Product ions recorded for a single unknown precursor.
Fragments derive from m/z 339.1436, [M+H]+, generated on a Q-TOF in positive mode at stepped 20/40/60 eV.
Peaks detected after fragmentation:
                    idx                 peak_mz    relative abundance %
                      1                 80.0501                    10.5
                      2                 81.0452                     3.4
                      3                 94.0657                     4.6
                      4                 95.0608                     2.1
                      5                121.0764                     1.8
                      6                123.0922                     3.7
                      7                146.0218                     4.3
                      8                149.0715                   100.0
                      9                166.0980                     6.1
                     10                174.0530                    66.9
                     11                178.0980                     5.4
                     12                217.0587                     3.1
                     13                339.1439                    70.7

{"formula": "C16H17F3N4O", "rdbe": "9", "groups": "amide, pyridine, pyrazole, trifluoromethyl", "name": "5-cyclopropyl-1-methyl-N-{2-[4-(trifluoromethyl)pyridin-2-yl]ethyl}-1H-pyrazole-3-carboxamide", "smiles": "Cn1nc(C(=O)NCCc2cc(C(F)(F)F)ccn2)cc1C1CC1"}
